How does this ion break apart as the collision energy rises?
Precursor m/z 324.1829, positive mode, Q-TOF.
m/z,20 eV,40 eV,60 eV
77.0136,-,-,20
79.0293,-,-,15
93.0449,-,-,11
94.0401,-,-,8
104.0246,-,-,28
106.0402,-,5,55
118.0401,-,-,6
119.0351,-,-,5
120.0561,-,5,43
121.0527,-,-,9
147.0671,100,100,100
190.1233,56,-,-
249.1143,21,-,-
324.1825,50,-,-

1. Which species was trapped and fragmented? [M+H]+
2. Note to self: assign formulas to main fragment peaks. 249.1143 C15H13N4+, 190.1233 C12H16NO+, 147.0671 C7H7N4+, 120.0561 C6H6N3+, 106.0402 C5H4N3+, 104.0246 C5H2N3+, 93.0449 C5H5N2+, 79.0293 C4H3N2+
3. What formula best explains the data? C18H21N5O
4. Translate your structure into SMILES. CN(CC1OCCN(C)C1c1ccccc1)c1cnc(C#N)cn1
